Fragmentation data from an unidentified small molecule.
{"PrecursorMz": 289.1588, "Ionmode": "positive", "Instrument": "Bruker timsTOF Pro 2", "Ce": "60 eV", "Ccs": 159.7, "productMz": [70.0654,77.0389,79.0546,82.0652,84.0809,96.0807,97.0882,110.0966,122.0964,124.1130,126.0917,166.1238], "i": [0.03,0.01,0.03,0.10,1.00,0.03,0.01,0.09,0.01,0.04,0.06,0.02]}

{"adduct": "[M+H]+", "neutral_mass": "288.1508", "formula": "C13H24N2O3S", "groups": "amide, tertiary amine, pyrrolidine", "smiles": "CC(C(=O)N1CCCC1C1CCCN1C)S(C)(=O)=O"}
